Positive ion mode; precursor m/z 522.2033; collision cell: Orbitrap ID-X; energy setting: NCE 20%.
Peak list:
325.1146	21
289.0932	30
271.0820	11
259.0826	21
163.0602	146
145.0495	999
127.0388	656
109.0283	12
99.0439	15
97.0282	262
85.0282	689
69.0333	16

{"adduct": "[M+NH4]+", "precursor_ion": "C18H36NO16+", "fragments": "163.0602 C6H11O5+; 145.0495 C6H9O4+; 127.0388 C6H7O3+; 97.0282 C5H5O2+; 85.0282 C4H5O2+", "formula": "C18H32O16", "class": "Carbohydrates and carbohydrate conjugates", "name": "Melezitose", "smiles": "OCC1OC(OC2C(O)C(CO)OC2(CO)OC2OC(CO)C(O)C(O)C2O)C(O)C(O)C1O"}
